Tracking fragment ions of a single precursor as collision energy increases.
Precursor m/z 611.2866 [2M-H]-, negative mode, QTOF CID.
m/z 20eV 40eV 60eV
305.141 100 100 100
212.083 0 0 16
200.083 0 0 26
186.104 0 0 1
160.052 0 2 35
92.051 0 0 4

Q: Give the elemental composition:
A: C18H18N4O
Q: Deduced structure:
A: O=c1[nH]c(NC2CCN(c3ccccc3)C2)nc2ccccc12
